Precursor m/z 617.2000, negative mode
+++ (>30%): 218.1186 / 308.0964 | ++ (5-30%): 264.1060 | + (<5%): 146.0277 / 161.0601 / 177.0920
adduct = [2M-H]-
formula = C15H19NO4S
fragments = 308.0964 C15H18NO4S-, 264.1060 C14H18NO2S-, 218.1186 C13H16NO2-
smiles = COc1ccc(CCC(=O)NC2(C(=O)O)CCSC2)cc1
instrument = Bruker timsTOF Pro 2
collision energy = 20/40/60 eV combined
ccs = 238.6
